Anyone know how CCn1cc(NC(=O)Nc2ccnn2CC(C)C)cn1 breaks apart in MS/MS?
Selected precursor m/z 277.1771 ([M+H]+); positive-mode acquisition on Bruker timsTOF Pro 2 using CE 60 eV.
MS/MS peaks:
- TALL: 82.0401 [C3H4N3+]	84.0559 [C3H6N3+]	110.0354 [C4H4N3O+]
- MEDIUM: 68.0498	83.0479	95.0608 [C5H7N2+]	112.0874 [C5H10N3+]
- SHORT: 67.0291 [C3H3N2+]	85.0760	111.0325	138.0674 [C6H8N3O+]
